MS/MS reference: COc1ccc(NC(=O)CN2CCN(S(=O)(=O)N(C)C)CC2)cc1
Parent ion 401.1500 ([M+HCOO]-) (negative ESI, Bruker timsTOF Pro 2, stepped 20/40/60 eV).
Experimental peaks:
134.0240:25 134.0296:17 217.0889:11 232.1070:9 232.1129:11 232.1173:9 355.1443:100 356.1522:10
